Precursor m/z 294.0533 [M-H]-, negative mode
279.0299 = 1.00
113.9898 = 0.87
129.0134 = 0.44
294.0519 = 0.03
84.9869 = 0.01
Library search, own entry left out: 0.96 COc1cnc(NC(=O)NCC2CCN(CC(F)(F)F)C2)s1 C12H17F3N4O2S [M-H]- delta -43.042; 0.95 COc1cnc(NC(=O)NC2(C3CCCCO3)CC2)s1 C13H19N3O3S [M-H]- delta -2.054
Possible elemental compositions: C8H6F5N7 (+0.3 ppm), C10H12F3N3O2S (+1.2 ppm), C10H15FNO6P (-5.2 ppm); 49 CHNOPSFCl formulas within 10 ppm
Give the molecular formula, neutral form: C10H12F3N3O2S
Contained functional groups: methoxy, urea, thiazole, trifluoromethyl
Candidate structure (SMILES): COc1cnc(NC(=O)NCC2CC2C(F)(F)F)s1
Instrument: Bruker timsTOF Pro 2
Which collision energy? 20 eV
Collision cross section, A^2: 164.2
